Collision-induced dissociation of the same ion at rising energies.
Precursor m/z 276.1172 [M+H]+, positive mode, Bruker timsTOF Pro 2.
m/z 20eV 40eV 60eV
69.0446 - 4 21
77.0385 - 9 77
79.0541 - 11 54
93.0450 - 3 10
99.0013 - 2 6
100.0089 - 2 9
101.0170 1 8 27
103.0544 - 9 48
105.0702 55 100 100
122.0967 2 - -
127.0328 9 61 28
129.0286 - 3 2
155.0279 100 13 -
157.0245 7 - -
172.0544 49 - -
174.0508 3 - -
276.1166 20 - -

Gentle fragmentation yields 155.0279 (C6H7N2OS+) as the main ion, while stronger fragmentation makes 105.0702 (C8H9+) the main ion.
{"fragments": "172.0544 C6H10N3OS+; 155.0279 C6H7N2OS+; 127.0328 C5H7N2S+; 105.0702 C8H9+; 103.0544 C8H7+; 101.0170 C3H5N2S+; 79.0541 C6H7+; 77.0385 C6H5+", "formula": "C14H17N3OS", "smiles": "CC(Sc1ncc[nH]1)C(=O)NC(C)c1ccccc1"}
